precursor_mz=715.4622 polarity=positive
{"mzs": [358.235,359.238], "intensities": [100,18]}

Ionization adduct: [2M+H]+
Proposed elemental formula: C18H27N7O
MS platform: Bruker timsTOF Pro 2
Which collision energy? 20 eV
Collision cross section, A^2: 266.5
